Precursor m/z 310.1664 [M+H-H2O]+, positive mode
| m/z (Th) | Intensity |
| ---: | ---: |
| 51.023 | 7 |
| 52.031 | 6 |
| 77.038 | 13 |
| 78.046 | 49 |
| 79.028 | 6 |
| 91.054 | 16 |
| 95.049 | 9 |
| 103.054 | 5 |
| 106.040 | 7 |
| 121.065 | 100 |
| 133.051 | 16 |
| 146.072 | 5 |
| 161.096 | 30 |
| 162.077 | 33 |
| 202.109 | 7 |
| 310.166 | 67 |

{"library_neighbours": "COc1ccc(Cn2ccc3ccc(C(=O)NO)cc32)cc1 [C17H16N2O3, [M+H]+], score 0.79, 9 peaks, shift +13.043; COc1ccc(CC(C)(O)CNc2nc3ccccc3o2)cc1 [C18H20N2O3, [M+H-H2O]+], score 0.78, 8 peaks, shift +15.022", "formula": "C17H21N5O2", "precursor_ion": "C17H20N5O+", "smiles": "COc1ccc(CC(C)(O)CNc2ncnc3c2ncn3C)cc1", "instrument": "Orbitrap ID-X, MSn scans merged into one pseudo-MS2", "collision_energy": "NCE 20/30/40/60 merged"}
